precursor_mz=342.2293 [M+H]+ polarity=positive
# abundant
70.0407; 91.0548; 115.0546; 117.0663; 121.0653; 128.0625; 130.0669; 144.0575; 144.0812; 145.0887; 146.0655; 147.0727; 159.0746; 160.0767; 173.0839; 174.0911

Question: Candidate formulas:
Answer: C19H27N5O (+1.4 ppm), C16H28FN5O2 (-2.0 ppm), C18H32ClN3O (-4.0 ppm), C14H33FN3O3P (-6.8 ppm), C13H32ClN5O3 (+7.8 ppm); 19 CHNOPSFCl formulas within 10 ppm
Question: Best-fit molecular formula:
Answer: C19H27N5O
Question: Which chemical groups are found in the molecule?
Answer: methoxy; secondary amine; tertiary amine; benzene ring; pyrrolidine
Question: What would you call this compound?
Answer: 1-cyclopropyl-N-[(1-ethyl-1H-1,2,4-triazol-5-yl)methyl]-2-(3-methoxyphenyl)pyrrolidin-3-amine
Question: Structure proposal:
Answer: CCn1ncnc1CNC1CCN(C2CC2)C1c1cccc(OC)c1
Question: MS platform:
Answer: Bruker timsTOF Pro 2
Question: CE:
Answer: 60 eV
Question: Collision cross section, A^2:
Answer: 183.6
